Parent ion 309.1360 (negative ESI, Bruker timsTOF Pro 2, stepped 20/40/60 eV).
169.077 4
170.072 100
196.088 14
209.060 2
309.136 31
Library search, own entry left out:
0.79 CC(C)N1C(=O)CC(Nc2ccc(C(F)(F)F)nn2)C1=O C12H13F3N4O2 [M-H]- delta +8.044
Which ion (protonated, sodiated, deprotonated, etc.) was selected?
[M-H]-
Give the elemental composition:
C17H18N4O2
Annotate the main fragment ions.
196.088 C12H10N3-, 170.072 C10H8N3-, 169.077 C11H9N2-
Output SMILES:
CC(C)N1C(=O)CC(Nc2ccnc(-c3ccccc3)n2)C1=O
Compound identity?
3-[(2-phenylpyrimidin-4-yl)amino]-1-(propan-2-yl)pyrrolidine-2,5-dione
